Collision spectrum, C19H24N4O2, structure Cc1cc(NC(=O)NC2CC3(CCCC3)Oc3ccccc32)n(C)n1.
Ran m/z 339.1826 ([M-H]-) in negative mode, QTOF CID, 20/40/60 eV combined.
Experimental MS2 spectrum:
- intense (30-100%): 95.0495 [C6H7O-], 110.0727 [C5H8N3-], 202.1238 [C13H16NO-], 339.1835 [C19H23N4O2-]
- moderate (5-30%): 93.0352 [C6H5O-], 118.0298 [C7H4NO-], 120.0451 [C7H6NO-], 185.0969 [C13H13O-]
- faint (0-5%): 108.0567 [C5H6N3-], 153.0774 [C6H9N4O-]
